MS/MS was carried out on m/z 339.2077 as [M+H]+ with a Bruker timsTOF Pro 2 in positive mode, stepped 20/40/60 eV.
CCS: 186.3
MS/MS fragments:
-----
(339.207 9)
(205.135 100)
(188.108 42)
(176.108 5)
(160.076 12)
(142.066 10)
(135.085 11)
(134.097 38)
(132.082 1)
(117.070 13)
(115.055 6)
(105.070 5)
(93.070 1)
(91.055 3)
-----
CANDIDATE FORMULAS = C21H26N2O2 (+2.9 ppm), C15H28F2N2O4 (-3.8 ppm), C16H27ClN6 (+5.5 ppm), C18H30N2O2S (-7.0 ppm), C14H31FN4S2 (+8.9 ppm); 29 CHNOPSFCl formulas within 10 ppm
FORMULA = C21H26N2O2
PRECURSOR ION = C21H27N2O2+
NAME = 3-[(1-hydroxy-2-phenylpropan-2-yl)amino]-1-(1,2,3,4-tetrahydroisoquinolin-2-yl)propan-1-one
SMILES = CC(CO)(NCCC(=O)N1CCc2ccccc2C1)c1ccccc1
